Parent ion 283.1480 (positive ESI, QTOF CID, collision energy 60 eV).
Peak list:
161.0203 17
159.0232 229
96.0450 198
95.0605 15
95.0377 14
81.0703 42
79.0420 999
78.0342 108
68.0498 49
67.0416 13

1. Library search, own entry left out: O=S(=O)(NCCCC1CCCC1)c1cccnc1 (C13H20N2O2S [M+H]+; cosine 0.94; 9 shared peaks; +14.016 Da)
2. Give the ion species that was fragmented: [M+H]+
3. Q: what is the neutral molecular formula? C14H22N2O2S
4. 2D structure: C1CCCCCC(CNS(=O)(=O)c2cccnc2)C1
